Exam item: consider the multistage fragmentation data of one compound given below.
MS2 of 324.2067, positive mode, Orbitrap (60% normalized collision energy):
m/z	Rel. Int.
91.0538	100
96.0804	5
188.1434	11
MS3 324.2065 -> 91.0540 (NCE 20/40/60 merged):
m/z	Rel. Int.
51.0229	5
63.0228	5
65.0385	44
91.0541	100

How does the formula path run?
C20H26N3O+ -(C13H19N3O)-> C7H7+
What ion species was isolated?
[M+H]+
Which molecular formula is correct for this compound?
C20H25N3O
Best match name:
2-[(1-benzylpiperidin-4-yl)methyl]-6-cyclopropyl-2,3-dihydropyridazin-3-one
Connectivity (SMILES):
O=c1ccc(C2CC2)nn1CC1CCN(Cc2ccccc2)CC1
